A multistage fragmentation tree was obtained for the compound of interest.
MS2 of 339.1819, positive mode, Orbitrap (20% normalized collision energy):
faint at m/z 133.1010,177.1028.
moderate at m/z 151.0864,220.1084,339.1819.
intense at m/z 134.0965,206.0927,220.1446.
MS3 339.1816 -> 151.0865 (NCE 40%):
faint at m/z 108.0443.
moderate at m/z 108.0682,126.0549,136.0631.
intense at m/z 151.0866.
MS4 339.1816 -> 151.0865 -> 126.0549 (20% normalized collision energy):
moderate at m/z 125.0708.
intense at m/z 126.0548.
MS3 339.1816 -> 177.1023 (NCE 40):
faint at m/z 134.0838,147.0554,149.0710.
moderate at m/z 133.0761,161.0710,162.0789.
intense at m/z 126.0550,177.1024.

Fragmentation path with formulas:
C19H23N4O2+ -(C9H10N2O)-> C10H13N2O+
Adduct: [M+H]+
Formula: C19H22N4O2
Smiles: CNC(=O)c1ccc(C(=O)N2CCN(C)CC2c2ccccc2)cn1
